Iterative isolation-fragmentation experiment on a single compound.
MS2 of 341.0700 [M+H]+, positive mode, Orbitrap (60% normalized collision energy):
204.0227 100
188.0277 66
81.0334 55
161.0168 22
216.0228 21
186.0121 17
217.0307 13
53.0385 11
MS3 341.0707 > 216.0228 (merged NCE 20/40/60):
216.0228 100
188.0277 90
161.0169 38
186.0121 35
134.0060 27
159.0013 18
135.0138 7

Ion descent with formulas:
C16H13N4O3S+ -(C6H7NO2)-> C10H6N3OS+
What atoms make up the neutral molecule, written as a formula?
C16H12N4O3S
Tentative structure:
O=C(Cn1cnc2c(sc3ncccc32)c1=O)NCc1ccco1
